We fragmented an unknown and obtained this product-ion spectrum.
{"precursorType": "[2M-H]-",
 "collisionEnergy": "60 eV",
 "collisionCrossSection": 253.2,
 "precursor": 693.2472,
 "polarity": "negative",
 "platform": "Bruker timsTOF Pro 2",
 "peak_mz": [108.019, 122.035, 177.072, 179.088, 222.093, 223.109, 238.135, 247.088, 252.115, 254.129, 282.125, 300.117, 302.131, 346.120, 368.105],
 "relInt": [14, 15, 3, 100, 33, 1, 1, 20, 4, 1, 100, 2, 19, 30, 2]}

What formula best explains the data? C17H18FN3O4
Top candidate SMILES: O=C(O)Cn1ccc(NC(=O)C2(c3cccc(F)c3)CCOCC2)n1
